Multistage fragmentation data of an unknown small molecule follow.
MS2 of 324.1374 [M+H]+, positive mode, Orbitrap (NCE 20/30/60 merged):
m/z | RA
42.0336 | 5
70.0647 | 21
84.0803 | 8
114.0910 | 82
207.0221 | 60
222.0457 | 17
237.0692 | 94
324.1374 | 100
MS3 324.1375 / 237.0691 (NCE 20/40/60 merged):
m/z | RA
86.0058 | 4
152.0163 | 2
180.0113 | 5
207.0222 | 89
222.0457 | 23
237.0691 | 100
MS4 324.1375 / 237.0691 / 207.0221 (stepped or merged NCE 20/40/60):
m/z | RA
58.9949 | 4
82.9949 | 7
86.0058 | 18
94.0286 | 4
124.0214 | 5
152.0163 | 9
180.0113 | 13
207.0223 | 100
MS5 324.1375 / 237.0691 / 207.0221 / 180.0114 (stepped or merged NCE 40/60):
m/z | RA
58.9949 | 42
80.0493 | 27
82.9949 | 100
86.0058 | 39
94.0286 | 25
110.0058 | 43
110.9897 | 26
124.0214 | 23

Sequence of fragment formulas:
C15H22N3O3S+, minus C4H9NO gives C11H13N2O2S+, minus C2H6 gives C9H7N2O2S+, minus CHN gives C8H6NO2S+
Formula	C15H21N3O3S
Smiles	COc1ccc(OC)c2sc(NCCN3CCOCC3)nc12
